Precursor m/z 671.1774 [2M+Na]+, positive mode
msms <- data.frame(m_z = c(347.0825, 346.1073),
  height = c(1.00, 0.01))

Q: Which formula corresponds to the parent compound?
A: C18H16N2O2S
Q: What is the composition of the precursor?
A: C36H32N4NaO4S2+
Q: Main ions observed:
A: 347.0825 C18H16N2NaO2S+
Q: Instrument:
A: Bruker timsTOF Pro 2
Q: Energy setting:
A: 20 eV
Q: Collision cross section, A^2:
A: 250.0
